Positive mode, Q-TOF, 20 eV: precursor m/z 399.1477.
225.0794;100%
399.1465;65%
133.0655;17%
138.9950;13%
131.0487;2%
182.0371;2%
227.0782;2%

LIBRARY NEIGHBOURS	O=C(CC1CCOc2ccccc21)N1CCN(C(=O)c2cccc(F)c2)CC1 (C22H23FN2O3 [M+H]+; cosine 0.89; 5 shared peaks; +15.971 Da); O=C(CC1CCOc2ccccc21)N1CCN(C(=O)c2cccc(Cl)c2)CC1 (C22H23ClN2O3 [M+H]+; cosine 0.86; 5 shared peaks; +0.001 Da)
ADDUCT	[M+H]+
NEUTRAL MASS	398.1397
CANDIDATE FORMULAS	C22H23ClN2O3 (+1.8 ppm), C20H22N4O3S (-2.1 ppm), C14H20FN8O3P (+6.1 ppm), C12H26F4N4O2S2 (-7.3 ppm), C12H26ClF3N4O3S (+9.5 ppm); 149 CHNOPSFCl formulas within 10 ppm
FORMULA	C22H23ClN2O3
PRECURSOR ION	C22H24ClN2O3+
FRAGMENTS	225.0794 C11H14ClN2O+, 138.9950 C7H4ClO+, 133.0655 C9H9O+
SMILES	O=C(CC1CCOc2ccccc21)N1CCN(C(=O)c2ccc(Cl)cc2)CC1
